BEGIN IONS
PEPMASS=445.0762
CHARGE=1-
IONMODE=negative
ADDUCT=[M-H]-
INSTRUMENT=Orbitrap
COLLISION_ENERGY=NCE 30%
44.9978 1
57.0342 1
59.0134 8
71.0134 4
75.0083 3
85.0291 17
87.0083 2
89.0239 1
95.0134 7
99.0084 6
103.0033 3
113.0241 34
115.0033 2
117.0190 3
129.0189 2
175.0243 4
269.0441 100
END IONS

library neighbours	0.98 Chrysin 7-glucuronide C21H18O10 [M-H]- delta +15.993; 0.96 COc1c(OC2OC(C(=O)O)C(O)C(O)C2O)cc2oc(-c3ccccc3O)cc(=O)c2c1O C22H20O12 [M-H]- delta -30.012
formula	C21H18O11
fragments	269.0441 C15H9O5-; 113.0241 C5H5O3-; 85.0291 C4H5O2-
diagnostic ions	175.0243 = glucuronate minus water; 113.0241 = hexuronic-acid or hexose ring fragment; 59.0134 = acetate or sugar cross-ring ion
class	Flavonoid glycosides
np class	Shikimates and Phenylpropanoids > Flavonoids > Flavones
name	apigenin-7-O-glucuronide
smiles	O=C(O)C1OC(Oc2cc(O)c3c(=O)cc(-c4ccc(O)cc4)oc3c2)C(O)C(O)C1O
